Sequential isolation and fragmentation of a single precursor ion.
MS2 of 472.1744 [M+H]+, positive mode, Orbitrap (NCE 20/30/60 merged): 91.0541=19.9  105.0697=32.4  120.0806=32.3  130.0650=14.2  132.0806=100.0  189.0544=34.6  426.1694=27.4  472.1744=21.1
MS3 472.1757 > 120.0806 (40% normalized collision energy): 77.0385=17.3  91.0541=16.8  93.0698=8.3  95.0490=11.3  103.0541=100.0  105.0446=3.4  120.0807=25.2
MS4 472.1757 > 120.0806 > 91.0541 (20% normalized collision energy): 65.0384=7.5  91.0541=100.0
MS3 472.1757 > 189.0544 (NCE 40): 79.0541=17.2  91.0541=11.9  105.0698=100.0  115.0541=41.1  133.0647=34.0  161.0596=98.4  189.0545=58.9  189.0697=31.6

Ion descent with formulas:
C28H26NO6+ -(C20H16O6)-> C8H10N+ -(CH3N)-> C7H7+
C28H26NO6+ -(C17H17NO3)-> C11H9O3+
FORMULA	C28H25NO6
CLASS	Amino acids, peptides, and analogues
SMILES	Cc1c(Cc2ccccc2)c(=O)oc2cc(OCC(=O)NC(Cc3ccccc3)C(=O)O)ccc12
